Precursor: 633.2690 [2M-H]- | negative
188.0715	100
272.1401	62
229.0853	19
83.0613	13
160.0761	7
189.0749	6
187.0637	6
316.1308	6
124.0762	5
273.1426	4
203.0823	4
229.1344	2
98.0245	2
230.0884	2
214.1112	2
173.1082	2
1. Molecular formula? C16H19N3O4
2. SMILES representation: CC(C)c1noc(CCC(=O)Nc2cccc(CC(=O)O)c2)n1
3. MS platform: Bruker timsTOF Pro 2
4. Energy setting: 40 eV
5. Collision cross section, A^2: 249.3
